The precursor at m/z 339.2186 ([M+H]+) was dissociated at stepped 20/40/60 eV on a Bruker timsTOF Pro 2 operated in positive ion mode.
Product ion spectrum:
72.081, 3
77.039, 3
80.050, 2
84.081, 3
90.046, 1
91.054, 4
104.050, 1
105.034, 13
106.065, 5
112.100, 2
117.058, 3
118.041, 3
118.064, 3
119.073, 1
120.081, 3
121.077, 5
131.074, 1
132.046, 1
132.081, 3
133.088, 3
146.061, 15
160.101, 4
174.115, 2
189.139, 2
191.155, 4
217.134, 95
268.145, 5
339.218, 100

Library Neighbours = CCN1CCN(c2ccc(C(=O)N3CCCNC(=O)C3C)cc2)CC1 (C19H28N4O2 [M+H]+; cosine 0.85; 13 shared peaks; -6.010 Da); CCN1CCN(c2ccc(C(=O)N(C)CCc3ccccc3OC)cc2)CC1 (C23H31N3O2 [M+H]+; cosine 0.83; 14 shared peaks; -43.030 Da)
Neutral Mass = 338.2107
Formula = C20H26N4O
Fragments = 268.145 C16H18N3O+, 217.134 C13H17N2O+, 146.061 C9H8NO+, 106.065 C7H8N+, 105.034 C7H5O+
Name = 4-(4-ethylpiperazin-1-yl)-N-[1-(pyridin-4-yl)ethyl]benzamide
Smiles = CCN1CCN(c2ccc(C(=O)NC(C)c3ccncc3)cc2)CC1
